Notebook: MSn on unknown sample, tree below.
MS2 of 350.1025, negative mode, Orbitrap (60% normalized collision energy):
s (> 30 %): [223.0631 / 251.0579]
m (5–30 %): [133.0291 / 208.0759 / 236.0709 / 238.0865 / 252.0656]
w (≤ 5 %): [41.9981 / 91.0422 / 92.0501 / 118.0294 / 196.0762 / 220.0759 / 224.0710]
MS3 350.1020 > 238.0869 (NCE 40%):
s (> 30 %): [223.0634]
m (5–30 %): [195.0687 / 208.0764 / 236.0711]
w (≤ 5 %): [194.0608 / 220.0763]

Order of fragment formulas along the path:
C20H16NO5- -(C5H4O3)-> C15H12NO2-
Adduct: [M-H]-
Formula: C20H17NO5
Smiles: C#CCOc1ccc(C=CC(=O)Nc2ccccc2C(=O)O)cc1OC
